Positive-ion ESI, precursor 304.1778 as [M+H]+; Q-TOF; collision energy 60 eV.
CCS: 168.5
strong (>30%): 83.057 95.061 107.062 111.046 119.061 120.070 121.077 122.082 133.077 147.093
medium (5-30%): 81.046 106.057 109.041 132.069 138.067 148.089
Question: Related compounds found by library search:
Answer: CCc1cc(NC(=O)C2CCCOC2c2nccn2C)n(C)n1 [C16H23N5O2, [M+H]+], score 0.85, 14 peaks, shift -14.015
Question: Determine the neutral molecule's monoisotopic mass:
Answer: 303.1695
Question: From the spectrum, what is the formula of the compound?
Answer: C15H21N5O2
Question: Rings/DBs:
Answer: 8
Question: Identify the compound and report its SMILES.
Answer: c1(NC(=O)C2CCCOC2c2nccn2C)cc(C)n(C)n1
